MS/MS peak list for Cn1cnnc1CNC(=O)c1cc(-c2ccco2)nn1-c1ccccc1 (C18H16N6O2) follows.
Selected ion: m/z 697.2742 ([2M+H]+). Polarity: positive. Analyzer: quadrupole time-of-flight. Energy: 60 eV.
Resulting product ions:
[[237.067,1.00] [349.140,0.33] [96.056,0.09] [332.116,0.06] [96.059,0.04]]
CCS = 243.4
